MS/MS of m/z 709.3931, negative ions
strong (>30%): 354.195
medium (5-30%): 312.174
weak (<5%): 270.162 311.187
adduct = [2M-H]-
formula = C19H25N5O2
fragments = 354.195 C19H24N5O2-
rdbe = 10
groups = amide, tertiary amine, benzene ring, pyrrolidine, pyrimidine
smiles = CCc1ccccc1C(=O)N1CCC(N(C)Cc2cc(=O)[nH]c(N)n2)C1
instrument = Bruker timsTOF Pro 2
collision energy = 60 eV
ccs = 269.2
